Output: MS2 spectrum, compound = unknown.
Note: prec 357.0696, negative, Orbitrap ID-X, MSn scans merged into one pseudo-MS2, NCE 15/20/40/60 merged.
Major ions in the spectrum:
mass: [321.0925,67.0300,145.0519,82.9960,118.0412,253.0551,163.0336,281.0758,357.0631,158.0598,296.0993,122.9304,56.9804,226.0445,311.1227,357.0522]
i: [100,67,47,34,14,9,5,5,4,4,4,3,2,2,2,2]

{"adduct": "[M+Cl]-", "precursor_ion": "C16H14ClN6S-", "formula": "C16H14N6S", "smiles": "c1cnc2ncnc(NCC(c3ccsc3)n3cccn3)c2c1"}
